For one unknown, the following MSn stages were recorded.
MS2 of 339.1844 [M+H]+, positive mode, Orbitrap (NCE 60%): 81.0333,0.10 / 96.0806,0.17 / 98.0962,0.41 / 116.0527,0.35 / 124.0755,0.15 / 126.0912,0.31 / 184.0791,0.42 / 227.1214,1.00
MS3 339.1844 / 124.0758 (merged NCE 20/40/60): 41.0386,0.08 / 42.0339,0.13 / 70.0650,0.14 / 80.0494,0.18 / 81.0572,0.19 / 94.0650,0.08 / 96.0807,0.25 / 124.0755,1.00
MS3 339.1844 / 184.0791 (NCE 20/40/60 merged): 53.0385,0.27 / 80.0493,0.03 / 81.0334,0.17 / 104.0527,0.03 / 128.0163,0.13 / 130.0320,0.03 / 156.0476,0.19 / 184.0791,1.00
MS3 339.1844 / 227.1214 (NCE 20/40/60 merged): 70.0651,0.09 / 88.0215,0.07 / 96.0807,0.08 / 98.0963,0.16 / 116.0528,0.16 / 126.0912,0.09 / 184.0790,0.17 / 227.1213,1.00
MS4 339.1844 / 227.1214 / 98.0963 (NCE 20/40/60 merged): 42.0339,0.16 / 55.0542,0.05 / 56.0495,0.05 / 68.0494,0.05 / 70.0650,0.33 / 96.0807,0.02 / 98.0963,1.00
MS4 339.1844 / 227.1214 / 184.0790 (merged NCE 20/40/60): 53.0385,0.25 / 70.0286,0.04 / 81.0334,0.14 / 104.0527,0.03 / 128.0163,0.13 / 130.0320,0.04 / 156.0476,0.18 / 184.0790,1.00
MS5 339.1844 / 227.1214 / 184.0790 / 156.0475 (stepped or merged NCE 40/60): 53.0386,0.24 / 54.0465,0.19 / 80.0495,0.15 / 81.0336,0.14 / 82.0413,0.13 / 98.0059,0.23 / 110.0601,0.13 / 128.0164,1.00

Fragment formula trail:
C16H27N4O2S+, minus C9H17N3OS gives C7H10NO+
C16H27N4O2S+, minus C7H13N3O gives C9H14NOS+
C16H27N4O2S+, minus C5H8N2O gives C11H19N2OS+, minus C5H7NOS gives C6H12N+
C16H27N4O2S+, minus C5H8N2O gives C11H19N2OS+, minus C2H5N gives C9H14NOS+, minus C2H4 gives C7H10NOS+
Formula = C16H26N4O2S
Name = 4-(1-{[3-(propan-2-yl)-1,2,4-oxadiazol-5-yl]methyl}piperidine-3-carbonyl)thiomorpholine
Smiles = CC(C)c1noc(CN2CCCC(C(=O)N3CCSCC3)C2)n1
